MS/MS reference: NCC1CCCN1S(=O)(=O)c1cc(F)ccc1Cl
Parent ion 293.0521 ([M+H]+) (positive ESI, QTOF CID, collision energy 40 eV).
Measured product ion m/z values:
128.991(100)
156.997(43)
192.953(38)
84.081(10)
108.985(6)
83.074(5)
276.027(4)
82.066(4)
